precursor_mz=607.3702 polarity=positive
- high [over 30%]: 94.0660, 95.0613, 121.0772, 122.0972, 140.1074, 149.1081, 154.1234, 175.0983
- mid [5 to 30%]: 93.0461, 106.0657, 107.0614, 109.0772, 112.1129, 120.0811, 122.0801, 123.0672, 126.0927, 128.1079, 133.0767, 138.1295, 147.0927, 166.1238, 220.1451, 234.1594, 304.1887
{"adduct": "[2M+H]+", "neutral_mass": "303.1808", "formula": "C14H21N7O", "fragments": "154.1234 C9H16NO+; 149.1081 C9H13N2+; 140.1074 C8H14NO+; 121.0772 C7H9N2+; 94.0660 C6H8N+", "groups": "tertiary amine, piperidine, morpholine", "smiles": "CC1CN(C2CCN(c3ccc4nnnn4n3)CC2)CCO1", "name": "2-methyl-4-(1-{[1,2,3,4]tetrazolo[1,5-b]pyridazin-6-yl}piperidin-4-yl)morpholine", "instrument": "Bruker timsTOF Pro 2", "collision_energy": "60 eV", "ccs": "246.2"}
